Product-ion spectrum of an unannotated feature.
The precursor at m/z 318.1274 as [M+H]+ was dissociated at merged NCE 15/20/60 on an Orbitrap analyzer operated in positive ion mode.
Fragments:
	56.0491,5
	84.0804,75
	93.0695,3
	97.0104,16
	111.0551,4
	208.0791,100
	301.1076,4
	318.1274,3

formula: C16H19N3O2S
groups: amide, piperidine, thiophene, pyrimidine
smiles: Cc1nccc(OC2CCCN(C(=O)Cc3ccsc3)C2)n1
